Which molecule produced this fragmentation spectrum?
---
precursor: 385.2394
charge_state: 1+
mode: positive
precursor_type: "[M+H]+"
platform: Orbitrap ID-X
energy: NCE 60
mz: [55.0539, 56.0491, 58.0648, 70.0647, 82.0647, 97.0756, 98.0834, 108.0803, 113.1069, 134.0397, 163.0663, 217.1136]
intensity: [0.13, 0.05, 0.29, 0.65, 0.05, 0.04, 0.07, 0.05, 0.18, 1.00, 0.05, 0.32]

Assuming [M+H]+, what neutral mass results? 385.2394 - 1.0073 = 384.2321 Da.
Tolerance 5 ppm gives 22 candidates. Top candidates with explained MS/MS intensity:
C22H29FN4O -1.1 ppm, 100%
C15H26F2N10 +2.9 ppm, 100%
C17H32N6O2S +3.6 ppm, 100%
Equal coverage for C22H29FN4O and C15H26F2N10 in the MS/MS; the formula we report is C22H29FN4O (-1.1 ppm, RDBE 10).
Reading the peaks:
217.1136 C13H14FN2+, loss of C9H16N2O
134.0397 C8H5FN+, loss of C14H25N3O
113.1069 C6H13N2+, loss of C16H17FN2O
98.0834 C5H10N2+, loss of C17H20FN2O
70.0647 C4H8N+, loss of C18H22FN3O
58.0648 C3H8N+, loss of C19H22FN3O
55.0539 C4H7+, loss of C18H23FN4O
Solution: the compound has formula C22H29FN4O and SMILES CN1CCN(CC#CCOC2CCN(Cc3ccc(C#N)cc3F)CC2)CC1.
